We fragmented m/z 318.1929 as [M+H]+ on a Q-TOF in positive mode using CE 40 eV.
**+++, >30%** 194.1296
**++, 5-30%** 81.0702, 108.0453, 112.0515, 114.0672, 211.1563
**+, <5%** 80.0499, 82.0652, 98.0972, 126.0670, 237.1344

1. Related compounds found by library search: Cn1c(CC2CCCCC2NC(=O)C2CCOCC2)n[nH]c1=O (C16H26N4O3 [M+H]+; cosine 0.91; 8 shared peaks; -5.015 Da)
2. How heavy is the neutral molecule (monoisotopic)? 317.1852
3. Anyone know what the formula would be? C16H23N5O2
4. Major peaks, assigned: 211.1563 C10H19N4O+, 194.1296 C10H16N3O+, 112.0515 C4H6N3O+, 108.0453 C6H6NO+, 81.0702 C6H9+
5. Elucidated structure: Cc1cc[nH]c1C(=O)NC1CCCCC1Cc1n[nH]c(=O)n1C
